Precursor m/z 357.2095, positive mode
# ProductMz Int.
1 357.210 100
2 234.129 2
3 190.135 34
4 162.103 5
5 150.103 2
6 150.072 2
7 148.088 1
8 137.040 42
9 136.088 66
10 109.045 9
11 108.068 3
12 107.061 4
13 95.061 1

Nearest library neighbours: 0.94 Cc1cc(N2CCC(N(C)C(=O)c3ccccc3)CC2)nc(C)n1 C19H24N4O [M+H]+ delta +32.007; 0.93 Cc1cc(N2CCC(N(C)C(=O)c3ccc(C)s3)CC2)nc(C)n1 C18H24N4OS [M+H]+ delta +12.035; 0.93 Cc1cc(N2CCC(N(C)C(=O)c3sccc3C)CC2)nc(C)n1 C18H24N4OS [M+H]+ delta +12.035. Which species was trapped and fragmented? [M+H]+. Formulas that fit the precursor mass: C20H25FN4O (+2.8 ppm), C12H24N10O3 (-3.0 ppm), C14H27F3N4O3 (-3.7 ppm), C15H31F2N2O3P (-5.1 ppm), C13H30FN4O4P (+9.4 ppm); 43 CHNOPSFCl formulas within 10 ppm. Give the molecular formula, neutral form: C20H25FN4O. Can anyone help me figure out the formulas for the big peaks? 162.103 C9H12N3+; 137.040 C8H6FO+; 109.045 C7H6F+; 107.061 C6H7N2+. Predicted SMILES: Cc1cc(N2CCC(N(C)C(=O)c3ccc(F)c(C)c3)CC2)nc(C)n1. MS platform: Bruker timsTOF Pro 2. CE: 20/40/60 eV combined. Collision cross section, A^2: 195.7.
